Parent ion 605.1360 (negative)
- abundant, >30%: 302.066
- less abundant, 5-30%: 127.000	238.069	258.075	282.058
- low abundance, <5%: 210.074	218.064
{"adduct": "[2M-H]-", "formula": "C13H12F3NO4", "fragments": "282.058 C13H10F2NO4-, 258.075 C12H11F3NO2-, 238.069 C12H10F2NO2-, 210.074 C11H10F2NO-, 127.000 C6HF2O-", "name": "1-(2,4,5-trifluoro-3-hydroxybenzoyl)piperidine-2-carboxylic acid", "smiles": "O=C(O)C1CCCCN1C(=O)c1cc(F)c(F)c(O)c1F", "instrument": "Bruker timsTOF Pro 2", "collision_energy": "20/40/60 eV combined", "ccs": "221.7"}
